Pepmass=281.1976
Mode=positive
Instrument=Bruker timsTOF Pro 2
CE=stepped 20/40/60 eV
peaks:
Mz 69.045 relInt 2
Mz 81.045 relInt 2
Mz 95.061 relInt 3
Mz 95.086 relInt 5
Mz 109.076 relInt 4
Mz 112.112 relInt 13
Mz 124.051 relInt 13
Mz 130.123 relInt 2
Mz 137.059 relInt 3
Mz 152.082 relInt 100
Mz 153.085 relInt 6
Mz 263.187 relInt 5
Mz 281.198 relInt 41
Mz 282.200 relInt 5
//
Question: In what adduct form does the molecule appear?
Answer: [M+H]+
Question: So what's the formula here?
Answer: C14H24N4O2
Question: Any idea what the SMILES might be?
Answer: CCc1nn(C)cc1NC(=O)NCC1(O)CCCCC1
Question: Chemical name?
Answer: 3-(3-ethyl-1-methyl-1H-pyrazol-4-yl)-1-[(1-hydroxycyclohexyl)methyl]urea
